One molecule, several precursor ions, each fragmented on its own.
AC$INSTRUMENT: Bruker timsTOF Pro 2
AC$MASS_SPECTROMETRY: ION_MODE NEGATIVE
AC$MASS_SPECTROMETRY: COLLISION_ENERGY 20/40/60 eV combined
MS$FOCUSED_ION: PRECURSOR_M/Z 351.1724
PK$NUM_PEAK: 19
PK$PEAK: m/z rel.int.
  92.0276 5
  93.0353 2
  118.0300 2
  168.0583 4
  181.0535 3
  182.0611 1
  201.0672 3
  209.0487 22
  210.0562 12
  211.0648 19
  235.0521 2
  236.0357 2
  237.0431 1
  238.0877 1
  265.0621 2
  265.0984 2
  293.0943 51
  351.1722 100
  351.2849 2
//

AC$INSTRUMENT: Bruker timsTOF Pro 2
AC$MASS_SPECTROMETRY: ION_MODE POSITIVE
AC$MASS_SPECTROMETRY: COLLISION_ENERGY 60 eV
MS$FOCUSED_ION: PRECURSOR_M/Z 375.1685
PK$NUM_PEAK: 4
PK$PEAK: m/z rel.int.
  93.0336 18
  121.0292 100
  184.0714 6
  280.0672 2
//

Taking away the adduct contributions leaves 352.1797 from 351.1724 as [M-H]-, 352.1793 from 375.1685 as [M+Na]+.
{"formula": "C21H24N2O3", "fragments": "from the [M+Na]+ precursor, 184.0714 C10H11NNaO+; 121.0292 C7H5O2+; 93.0336 C6H5O+", "smiles": "CC(C)COc1ccc(C(=O)Nc2cccc(C(=O)NC3CC3)c2)cc1"}
